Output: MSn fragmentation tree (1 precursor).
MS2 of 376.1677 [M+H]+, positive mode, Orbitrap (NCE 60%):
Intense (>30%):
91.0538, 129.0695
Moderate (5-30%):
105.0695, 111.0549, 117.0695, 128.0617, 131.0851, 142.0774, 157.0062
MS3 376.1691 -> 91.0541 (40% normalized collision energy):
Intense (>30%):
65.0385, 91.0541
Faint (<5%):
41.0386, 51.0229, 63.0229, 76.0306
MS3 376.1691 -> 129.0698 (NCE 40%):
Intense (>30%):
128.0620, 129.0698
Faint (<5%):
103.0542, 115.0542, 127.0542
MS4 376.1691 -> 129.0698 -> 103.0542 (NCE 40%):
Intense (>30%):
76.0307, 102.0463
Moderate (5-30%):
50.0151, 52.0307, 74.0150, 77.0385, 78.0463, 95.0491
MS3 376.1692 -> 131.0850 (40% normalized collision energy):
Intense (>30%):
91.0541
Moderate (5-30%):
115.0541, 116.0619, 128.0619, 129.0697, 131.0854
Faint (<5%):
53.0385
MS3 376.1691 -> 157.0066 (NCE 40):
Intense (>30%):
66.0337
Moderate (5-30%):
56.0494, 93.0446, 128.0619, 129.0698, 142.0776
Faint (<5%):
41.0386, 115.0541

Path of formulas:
C19H26N3O3S+ -(C12H19N3O3S)-> C7H7+
C19H26N3O3S+ -(C9H17N3O3S)-> C10H9+ -(C2H2)-> C8H7+
C19H26N3O3S+ -(C9H15N3O3S)-> C10H11+
C19H26N3O3S+ -(C14H21NO)-> C5H5N2O2S+
formula	C19H25N3O3S
smiles	CN(C)S(=O)(=O)c1ccc(NCC2(c3ccccc3)CCOCC2)nc1
